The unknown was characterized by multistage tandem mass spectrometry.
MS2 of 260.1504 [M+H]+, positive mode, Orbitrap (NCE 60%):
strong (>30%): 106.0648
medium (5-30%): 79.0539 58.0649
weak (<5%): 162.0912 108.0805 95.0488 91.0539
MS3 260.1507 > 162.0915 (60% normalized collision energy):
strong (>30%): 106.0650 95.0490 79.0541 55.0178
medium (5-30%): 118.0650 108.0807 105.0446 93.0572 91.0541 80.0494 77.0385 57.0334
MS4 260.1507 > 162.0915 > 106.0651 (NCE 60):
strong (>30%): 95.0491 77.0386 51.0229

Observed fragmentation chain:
C13H18N5O+ -(C3H6N4)-> C10H12NO+ -(C3H4O)-> C7H8N+
Formula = C13H17N5O
Smiles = CC(CN)C(=O)Nc1cccc(Cn2cncn2)c1
